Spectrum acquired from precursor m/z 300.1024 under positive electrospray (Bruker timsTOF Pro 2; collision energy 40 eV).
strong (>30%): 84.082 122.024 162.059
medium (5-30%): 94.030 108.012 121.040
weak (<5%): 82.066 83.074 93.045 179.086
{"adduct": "[M+H]+", "formula": "C12H17N3O4S", "diagnostic_ions": "84.082 = tetrahydropyridinium (piperidine type)", "groups": "amide, sulfonamide, pyridine, piperidine", "smiles": "CS(=O)(=O)N1CCCC(NC(=O)c2cccnc2O)C1"}
